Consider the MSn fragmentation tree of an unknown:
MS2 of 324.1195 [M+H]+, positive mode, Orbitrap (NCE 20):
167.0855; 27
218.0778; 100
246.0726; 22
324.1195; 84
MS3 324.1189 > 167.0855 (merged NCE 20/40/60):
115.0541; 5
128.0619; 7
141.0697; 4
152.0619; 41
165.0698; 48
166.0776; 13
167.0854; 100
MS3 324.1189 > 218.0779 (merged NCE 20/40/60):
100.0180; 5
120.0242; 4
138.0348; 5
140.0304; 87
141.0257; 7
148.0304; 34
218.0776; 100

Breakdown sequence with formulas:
C20H16F2NO+ -(C7H5F2NO)-> C13H11+
C20H16F2NO+ -(C7H6O)-> C13H10F2N+
Deduce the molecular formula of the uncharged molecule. C20H15F2NO. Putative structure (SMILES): O=C(Nc1c(F)cccc1F)C(c1ccccc1)c1ccccc1. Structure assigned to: N-(2,6-difluorophenyl)-2,2-diphenylacetamide.
